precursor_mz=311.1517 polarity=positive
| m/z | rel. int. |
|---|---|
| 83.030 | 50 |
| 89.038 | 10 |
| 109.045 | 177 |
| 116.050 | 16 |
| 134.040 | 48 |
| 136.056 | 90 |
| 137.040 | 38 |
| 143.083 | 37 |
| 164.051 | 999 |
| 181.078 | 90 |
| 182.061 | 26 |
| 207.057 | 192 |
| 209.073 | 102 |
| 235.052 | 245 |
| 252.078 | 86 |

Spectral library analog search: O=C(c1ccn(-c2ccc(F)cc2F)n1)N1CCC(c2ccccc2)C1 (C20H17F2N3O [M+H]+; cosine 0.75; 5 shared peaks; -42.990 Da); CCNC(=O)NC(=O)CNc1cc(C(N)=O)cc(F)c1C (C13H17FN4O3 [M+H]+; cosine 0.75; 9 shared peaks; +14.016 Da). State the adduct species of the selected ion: [M+H]+. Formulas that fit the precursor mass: C14H19FN4O3 (+1.0 ppm), C12H21F3N4S (+1.7 ppm), C11H20F2N4O4 (-2.7 ppm), C14H28ClO3P (-6.6 ppm); 32 CHNOPSFCl formulas within 10 ppm. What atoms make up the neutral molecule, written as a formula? C14H19FN4O3. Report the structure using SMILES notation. CCCNC(=O)NC(=O)CNc1cc(C(N)=O)cc(F)c1C. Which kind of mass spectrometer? Bruker timsTOF Pro 2. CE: stepped 20/40/60 eV. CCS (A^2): 170.3.
